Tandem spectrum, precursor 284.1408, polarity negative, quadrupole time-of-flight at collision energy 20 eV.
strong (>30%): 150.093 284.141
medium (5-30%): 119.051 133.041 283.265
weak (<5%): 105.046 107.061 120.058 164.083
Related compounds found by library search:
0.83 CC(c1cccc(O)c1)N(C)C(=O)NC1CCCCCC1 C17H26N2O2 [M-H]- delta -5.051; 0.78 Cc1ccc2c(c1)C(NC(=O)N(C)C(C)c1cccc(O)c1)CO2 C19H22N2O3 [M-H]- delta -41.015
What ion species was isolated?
[M-H]-
State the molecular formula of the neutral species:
C16H19N3O2
Which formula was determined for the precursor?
C16H18N3O2-
Write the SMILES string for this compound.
CC(c1cccc(O)c1)N(C)C(=O)NCc1cccnc1
